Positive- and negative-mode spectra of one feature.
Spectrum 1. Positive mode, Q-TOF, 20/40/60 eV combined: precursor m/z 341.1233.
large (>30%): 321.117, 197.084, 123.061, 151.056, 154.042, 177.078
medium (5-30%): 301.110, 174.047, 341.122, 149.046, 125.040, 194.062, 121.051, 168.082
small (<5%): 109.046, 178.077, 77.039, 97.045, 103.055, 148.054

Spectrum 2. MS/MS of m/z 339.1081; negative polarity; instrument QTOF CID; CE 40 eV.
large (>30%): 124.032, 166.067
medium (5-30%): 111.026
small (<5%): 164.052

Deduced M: 340.1160 from 341.1233 as [M+H]+, 340.1154 from 339.1081 as [M-H]-.
Empirical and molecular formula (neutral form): C15H15F3N4O2
Annotate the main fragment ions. from the [M+H]+ precursor, 321.117 C15H15F2N4O2+, 301.110 C15H14FN4O2+, 174.047 C6H6F2N3O+, 154.042 C6H5FN3O+, 149.046 C6H5N4O+
Structure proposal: Cn1ncc(NC(=O)N2CCOc3cccc(F)c3C2)c1C(F)F
